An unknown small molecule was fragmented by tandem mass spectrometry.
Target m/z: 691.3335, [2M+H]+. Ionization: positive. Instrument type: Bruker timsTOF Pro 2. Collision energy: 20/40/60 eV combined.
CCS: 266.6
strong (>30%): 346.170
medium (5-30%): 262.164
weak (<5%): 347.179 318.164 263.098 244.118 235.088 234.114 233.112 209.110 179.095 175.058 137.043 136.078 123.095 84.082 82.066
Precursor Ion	C34H47N10O2S2+
Diagnostic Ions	84.082 = tetrahydropyridinium (piperidine type)
Formula	C17H23N5OS
Rdbe	9
Smiles	c1csc(C2CCCN2C(=O)c2nnn(C3CCNCC3)c2C)c1
